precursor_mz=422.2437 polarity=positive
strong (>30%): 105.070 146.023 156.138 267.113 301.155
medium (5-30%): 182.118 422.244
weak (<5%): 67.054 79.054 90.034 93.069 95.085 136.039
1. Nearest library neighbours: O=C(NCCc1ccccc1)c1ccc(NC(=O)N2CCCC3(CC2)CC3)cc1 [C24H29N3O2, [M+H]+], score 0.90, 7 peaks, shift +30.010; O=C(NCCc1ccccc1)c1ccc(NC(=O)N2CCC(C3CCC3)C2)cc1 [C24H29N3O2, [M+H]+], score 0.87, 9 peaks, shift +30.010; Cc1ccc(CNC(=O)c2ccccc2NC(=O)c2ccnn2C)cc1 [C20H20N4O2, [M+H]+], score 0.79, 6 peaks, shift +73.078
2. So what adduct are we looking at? [M+H]+
3. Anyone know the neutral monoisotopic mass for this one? 421.2365
4. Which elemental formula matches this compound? C25H31N3O3
5. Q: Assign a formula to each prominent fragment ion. 301.155 C17H21N2O3+; 267.113 C16H15N2O2+; 182.118 C10H16NO2+; 156.138 C9H18NO+; 146.023 C8H4NO2+; 105.070 C8H9+; 90.034 C6H4N+; 79.054 C6H7+
6. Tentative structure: O=C(NCCc1ccccc1)c1ccc(NC(=O)N2CCC(C3CCOCC3)C2)cc1
7. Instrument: Orbitrap ID-X
8. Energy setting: merged NCE 20/30/60
